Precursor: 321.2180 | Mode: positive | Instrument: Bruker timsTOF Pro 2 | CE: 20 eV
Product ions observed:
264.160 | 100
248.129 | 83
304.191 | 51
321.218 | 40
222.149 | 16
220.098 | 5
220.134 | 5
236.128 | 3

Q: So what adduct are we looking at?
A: [M+H]+
Q: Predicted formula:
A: C18H28N2O3
Q: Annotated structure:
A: CCOc1cc2c(cc1OCC)CN(C(=O)CC(C)(C)N)CC2
